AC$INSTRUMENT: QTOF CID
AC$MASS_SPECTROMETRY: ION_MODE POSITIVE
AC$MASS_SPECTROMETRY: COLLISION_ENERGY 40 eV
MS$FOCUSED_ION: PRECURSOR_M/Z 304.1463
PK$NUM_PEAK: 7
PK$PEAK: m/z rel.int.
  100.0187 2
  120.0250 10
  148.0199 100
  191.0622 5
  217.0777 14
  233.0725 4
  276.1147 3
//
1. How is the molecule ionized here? [M+H]+
2. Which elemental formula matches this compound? C16H18FN3O2
3. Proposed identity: 2-fluoro-5-[4-(oxolan-3-yl)piperazine-1-carbonyl]benzonitrile
4. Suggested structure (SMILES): N#Cc1cc(C(=O)N2CCN(C3CCOC3)CC2)ccc1F
